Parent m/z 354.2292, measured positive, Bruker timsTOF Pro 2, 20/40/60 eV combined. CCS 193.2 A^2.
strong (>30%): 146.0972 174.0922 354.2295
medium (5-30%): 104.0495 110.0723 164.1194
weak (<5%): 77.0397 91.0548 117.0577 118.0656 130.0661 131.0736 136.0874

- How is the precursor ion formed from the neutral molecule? [M+H]+
- Best-fit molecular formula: C20H27N5O
- Best-matching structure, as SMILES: Cn1ccnc1N1CCC(NC(=O)c2cccc(N3CCCC3)c2)CC1
